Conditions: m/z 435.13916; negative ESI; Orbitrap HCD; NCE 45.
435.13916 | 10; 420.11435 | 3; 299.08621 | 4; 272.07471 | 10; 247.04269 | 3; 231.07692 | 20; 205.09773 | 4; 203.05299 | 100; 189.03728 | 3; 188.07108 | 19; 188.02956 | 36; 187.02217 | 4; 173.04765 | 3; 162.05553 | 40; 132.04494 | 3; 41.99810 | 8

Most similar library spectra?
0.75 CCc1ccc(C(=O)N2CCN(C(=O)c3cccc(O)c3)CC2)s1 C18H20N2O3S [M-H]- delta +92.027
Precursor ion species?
[M-H]-
Which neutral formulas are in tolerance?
C15H24F4N2O8 (-1.0 ppm), C24H24N2O4S (+1.7 ppm), C16H25F5N2O4S (+2.1 ppm), C25H17FN6O (+3.8 ppm); 116 CHNOPSFCl formulas within 5 ppm
Molecular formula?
C24H24N2O4S
What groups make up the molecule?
amide; phenol; methoxy; benzene ring; piperazine; thiophene
Please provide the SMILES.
C1CN(C(=O)c2cc(-c3ccc(OC)cc3)c(C)s2)CCN1C(=O)c1cccc(O)c1
